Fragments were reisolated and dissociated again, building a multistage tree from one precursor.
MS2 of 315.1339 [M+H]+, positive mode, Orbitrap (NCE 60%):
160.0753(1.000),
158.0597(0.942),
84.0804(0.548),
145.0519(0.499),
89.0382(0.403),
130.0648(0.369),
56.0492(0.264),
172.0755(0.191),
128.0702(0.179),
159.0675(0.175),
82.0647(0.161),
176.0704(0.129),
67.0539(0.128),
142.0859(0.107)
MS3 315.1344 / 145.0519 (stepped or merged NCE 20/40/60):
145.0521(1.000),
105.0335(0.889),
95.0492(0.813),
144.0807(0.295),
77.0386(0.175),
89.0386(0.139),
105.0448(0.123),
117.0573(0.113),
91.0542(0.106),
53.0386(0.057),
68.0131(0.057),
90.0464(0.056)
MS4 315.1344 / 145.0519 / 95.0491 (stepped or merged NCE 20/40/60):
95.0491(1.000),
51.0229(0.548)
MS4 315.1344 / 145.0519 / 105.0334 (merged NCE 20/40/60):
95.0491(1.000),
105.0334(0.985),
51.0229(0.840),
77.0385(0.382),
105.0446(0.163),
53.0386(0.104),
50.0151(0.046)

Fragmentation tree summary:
C17H19N2O4+, minus C8H12NO3 gives C9H7NO+, minus C3N gives C6H7O+
C17H19N2O4+, minus C8H12NO3 gives C9H7NO+, minus C2H2N gives C7H5O+
Formula	C17H18N2O4
Smiles	OC(=O)C1CCCN(C(=O)c2cc(=O)c3ccccc3n2C)C1
